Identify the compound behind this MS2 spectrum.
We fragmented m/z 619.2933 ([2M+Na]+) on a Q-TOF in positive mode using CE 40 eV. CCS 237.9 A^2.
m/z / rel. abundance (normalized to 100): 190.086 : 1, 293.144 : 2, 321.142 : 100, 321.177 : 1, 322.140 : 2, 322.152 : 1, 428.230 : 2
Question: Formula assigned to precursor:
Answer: C28H44N4NaO10+
Question: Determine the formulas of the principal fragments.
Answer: 321.142 C14H22N2NaO5+
Question: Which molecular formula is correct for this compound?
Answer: C14H22N2O5
Question: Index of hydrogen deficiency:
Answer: 5
Question: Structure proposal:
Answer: CC(=O)NC(C(=O)N1CCOC(C(=O)O)C1)C1CCCC1
